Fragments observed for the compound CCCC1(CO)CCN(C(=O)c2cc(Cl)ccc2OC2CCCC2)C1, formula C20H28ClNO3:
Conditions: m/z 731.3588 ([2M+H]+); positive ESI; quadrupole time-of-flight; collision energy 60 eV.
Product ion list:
126.1278:118[C8H16N+] 144.1387:780[C8H18NO+] 154.9892:137[C7H4ClO2+] 298.1215:999[C15H21ClNO3+]
